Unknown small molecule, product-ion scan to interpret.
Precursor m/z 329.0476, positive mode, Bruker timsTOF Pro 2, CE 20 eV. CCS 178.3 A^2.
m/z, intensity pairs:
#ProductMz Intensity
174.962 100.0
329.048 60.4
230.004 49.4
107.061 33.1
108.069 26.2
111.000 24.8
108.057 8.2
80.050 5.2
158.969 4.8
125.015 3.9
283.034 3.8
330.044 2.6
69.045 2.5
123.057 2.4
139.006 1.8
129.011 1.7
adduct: [M+H]+
formula: C12H13ClN4O3S
smiles: O=S(=O)(c1cccc(Cl)c1)N1CC(n2cc(CO)nn2)C1
